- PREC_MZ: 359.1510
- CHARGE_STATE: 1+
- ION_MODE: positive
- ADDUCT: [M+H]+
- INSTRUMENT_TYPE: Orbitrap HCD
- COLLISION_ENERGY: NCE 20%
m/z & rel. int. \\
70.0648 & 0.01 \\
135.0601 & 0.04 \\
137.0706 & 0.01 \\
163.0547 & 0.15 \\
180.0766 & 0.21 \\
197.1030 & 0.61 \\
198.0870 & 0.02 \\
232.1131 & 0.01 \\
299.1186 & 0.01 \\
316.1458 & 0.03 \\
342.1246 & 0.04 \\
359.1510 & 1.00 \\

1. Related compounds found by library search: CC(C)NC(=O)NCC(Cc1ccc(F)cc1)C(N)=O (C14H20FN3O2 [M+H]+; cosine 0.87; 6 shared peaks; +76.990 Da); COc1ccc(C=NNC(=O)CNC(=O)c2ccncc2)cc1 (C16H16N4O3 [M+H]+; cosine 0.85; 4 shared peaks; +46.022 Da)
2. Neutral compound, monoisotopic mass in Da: 358.1441
3. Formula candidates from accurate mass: C18H19FN4O3 (-1.1 ppm), C14H23F4N2O2P (+1.1 ppm), C17H27Cl2F3 (-1.3 ppm), C15H28F2O3S2 (-3.0 ppm), C18H22ClF3N2 (+3.8 ppm); 40 CHNOPSFCl formulas within 5 ppm
4. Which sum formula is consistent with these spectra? C18H19FN4O3
5. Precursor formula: C18H20FN4O3+
6. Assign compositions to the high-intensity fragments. 342.1246 C18H17FN3O3+; 197.1030 C8H13N4O2+; 180.0766 C8H10N3O2+; 135.0601 C9H8F+
7. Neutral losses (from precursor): H3N (ammonia) to 342.1246
8. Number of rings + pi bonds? 11
9. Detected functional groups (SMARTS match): amide; benzene ring; pyrrolidine; pyrimidine; aryl fluoride
10. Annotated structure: [nH]1c(N2CCC(NC(=O)CC=Cc3ccccc3F)C2)cc(=O)[nH]c1=O
